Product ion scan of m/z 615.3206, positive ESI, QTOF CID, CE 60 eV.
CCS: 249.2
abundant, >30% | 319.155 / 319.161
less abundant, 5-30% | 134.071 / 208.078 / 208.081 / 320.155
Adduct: [2M+Na]+
Formula: C14H24N4OS
Fragments: 208.078 C9H15NNaOS+
Smiles: C1CCC(CNC(=O)CSc2nncn2C(C)C)CC1
